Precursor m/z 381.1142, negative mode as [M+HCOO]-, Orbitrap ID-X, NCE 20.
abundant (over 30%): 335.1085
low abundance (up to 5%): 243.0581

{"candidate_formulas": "C15H25ClO4S (-0.6 ppm), C17H16N6S (+0.8 ppm), C10H19F3N2O7 (+4.6 ppm); 37 CHNOPSFCl formulas within 5 ppm", "formula": "C17H16N6S", "precursor_ion": "C18H17N6O2S-", "fragments": "335.1085 C17H15N6S-", "smiles": "n1(Cc2ccccn2)cc(Nc2nc(CC)nc3sccc23)cn1"}
